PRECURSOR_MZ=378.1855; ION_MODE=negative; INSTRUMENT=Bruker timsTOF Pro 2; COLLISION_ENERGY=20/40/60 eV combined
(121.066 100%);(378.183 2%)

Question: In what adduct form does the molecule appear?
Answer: [M-H]-
Question: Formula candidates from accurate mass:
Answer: C19H29N3O3S (-0.5 ppm), C12H23F6N7 (+2.3 ppm), C12H26FN9O2S (+3.6 ppm), C16H31Cl2N5O (+5.8 ppm); 54 CHNOPSFCl formulas within 10 ppm
Question: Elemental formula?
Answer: C19H29N3O3S
Question: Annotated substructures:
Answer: amide; urea; thioether; benzene ring; piperidine
Question: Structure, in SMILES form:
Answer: CSCCC(NC(N)=O)C(=O)N1CCC(Oc2cc(C)ccc2C)CC1
